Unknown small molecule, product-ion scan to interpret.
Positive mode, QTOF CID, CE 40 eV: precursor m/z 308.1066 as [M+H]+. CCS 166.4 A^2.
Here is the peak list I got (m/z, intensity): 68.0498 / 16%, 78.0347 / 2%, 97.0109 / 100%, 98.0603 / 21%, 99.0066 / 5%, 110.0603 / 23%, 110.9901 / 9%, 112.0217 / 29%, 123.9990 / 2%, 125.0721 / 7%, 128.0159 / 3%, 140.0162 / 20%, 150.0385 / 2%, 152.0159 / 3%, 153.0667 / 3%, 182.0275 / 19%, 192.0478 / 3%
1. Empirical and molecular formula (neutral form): C14H17N3O3S
2. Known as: N-[(3,5-dimethyl-1,2-oxazol-4-yl)methyl]-5-(acetamidomethyl)thiophene-2-carboxamide
3. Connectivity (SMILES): CC(=O)NCc1ccc(C(=O)NCc2c(C)noc2C)s1
